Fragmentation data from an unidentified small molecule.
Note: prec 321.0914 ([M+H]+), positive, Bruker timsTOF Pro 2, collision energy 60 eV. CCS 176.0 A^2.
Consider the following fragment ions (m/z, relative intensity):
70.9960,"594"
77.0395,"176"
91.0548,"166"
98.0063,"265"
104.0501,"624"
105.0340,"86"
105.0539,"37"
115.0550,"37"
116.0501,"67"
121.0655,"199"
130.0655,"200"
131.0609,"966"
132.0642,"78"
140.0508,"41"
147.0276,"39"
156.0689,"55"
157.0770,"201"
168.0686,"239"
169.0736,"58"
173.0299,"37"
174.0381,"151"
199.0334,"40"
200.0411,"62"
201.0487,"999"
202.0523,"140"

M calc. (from [M+H]+): 321.0914 - 1.0073 = 320.0841 Da
Mass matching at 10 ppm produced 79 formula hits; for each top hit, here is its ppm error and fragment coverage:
C16H12N6S -0.9 ppm, 97%
C10H11F3N6O3 -1.1 ppm, 86%
C13H10F2N6O2 +2.5 ppm, 89%
C15H16N2O4S +3.3 ppm, 99%
C13H13FN6OS -4.5 ppm, 97%
NOTE: C15H16N2O4S and C16H12N6S tie on coverage -> reporting C15H16N2O4S (+3.3 ppm, RDBE 9)
Fragments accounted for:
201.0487 C11H9N2S+, loss of C4H8O4
130.0655 C9H8N+, loss of C6H9NO4S
121.0655 C8H9O+, loss of C7H8N2O3S
104.0501 C7H6N+, loss of C8H11NO4S
98.0063 C4H4NS+, loss of C11H13NO4
Result: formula C15H16N2O4S, SMILES COC(=O)Cc1csc(NC(=O)C(OC)c2ccccc2)n1
